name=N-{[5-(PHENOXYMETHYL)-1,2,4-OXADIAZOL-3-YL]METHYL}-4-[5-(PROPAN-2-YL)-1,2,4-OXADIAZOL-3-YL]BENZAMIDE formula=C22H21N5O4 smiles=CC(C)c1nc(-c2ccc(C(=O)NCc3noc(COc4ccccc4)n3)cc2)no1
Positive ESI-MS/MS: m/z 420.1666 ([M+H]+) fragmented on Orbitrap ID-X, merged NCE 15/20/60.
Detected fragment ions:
# abundant (over 30%)
215.0814
# less abundant (5 to 30%)
145.0389 / 146.0229 / 420.1667
